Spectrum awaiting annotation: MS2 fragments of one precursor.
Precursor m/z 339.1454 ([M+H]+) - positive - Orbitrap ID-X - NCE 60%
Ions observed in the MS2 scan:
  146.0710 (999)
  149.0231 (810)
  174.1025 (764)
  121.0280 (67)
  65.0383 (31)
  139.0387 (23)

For [M+H]+ the neutral molecule weighs 339.1454 - 1.0073 = 338.1381.
There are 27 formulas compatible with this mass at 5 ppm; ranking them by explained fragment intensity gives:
C18H18N4O3 +0.7 ppm, 100%
C15H19FN4O4 -2.7 ppm, 100%
C13H19ClN8O +3.2 ppm, 100%
C16H20F2N4S +1.3 ppm, 98%
Fragment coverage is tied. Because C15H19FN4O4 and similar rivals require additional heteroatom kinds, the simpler C18H18N4O3 is chosen (+0.7 ppm; RDBE 12).
Going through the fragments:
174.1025 C10H12N3+, loss of C8H7NO3
149.0231 C8H5O3+, loss of C10H14N4
146.0710 C8H8N3+, loss of C10H11NO3
121.0280 C7H5O2+, loss of C11H14N4O
65.0383 C5H5+, loss of C13H14N4O3
Substructure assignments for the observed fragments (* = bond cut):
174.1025 *CCc1nc2cccnc2n1CC
149.0231 *C(=O)c1ccc2c(c1)OCO2
146.0710 *c1nc2cccnc2n1CC
121.0280 *c1ccc2c(c1)OCO2
Compound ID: N-(2-{3-ETHYL-3H-IMIDAZO[4,5-B]PYRIDIN-2-YL}ETHYL)-2H-1,3-BENZODIOXOLE-5-CARBOXAMIDE; molecular formula C18H18N4O3; SMILES CCn1c(CCNC(=O)c2ccc3c(c2)OCO3)nc2cccnc21
